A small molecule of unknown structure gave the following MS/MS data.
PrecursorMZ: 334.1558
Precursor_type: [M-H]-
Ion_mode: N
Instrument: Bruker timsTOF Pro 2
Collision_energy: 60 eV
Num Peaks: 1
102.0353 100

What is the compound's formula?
C20H21N3O2
Tentative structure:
N#Cc1ccc(C(=O)NCc2ccccc2CN2CCC(O)C2)cc1
Chemical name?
4-cyano-N-({2-[(3-hydroxypyrrolidin-1-yl)methyl]phenyl}methyl)benzamide
